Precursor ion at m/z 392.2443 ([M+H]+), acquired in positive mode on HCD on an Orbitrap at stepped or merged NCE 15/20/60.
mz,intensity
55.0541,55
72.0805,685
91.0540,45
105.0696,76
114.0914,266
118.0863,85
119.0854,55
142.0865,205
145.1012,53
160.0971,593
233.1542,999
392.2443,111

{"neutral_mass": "391.2359", "precursor_ion": "C22H34NO5+", "diagnostic_ions": "72.0805 = valine immonium", "formula": "C22H33NO5", "rdbe": "7", "np_class": "Terpenoids / Sesquiterpenoids", "smiles": "CC(=O)NC(C(=O)OC1CCC(C)(C)C2CC=C3C(=O)OCC3C12C)C(C)C", "name": "Berkedrimane A", "reported_from": "Penicillium solitum"}
